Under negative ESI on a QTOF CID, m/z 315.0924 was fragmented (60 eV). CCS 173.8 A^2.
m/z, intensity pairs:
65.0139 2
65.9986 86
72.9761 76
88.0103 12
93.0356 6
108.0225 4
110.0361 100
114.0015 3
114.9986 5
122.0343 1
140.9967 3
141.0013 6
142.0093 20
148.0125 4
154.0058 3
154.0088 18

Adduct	[M-H]-
Formula	C15H16N4O2S
Smiles	Nc1cc(=O)[nH]c(SCC(=O)N2CCc3ccccc3C2)n1
